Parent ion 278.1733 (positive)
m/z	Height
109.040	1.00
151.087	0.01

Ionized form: [M+H]+
Neutral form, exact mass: 277.1651
Possible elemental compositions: C9H20FN7O2 (-0.8 ppm), C12H19N7O (+3.3 ppm), C7H19F4N7 (+8.0 ppm), C9H23N7OS (-8.9 ppm); 12 CHNOPSFCl formulas within 10 ppm
What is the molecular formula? C12H19N7O
Formula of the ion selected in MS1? C12H20N7O+
Peak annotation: 109.040 C5H5N2O+
Elucidated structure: Cc1cc(C(=O)NC(C)c2nnnn2C)nn1C(C)C
Which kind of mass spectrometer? Bruker timsTOF Pro 2
Collision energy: 60 eV
Collision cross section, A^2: 170.1
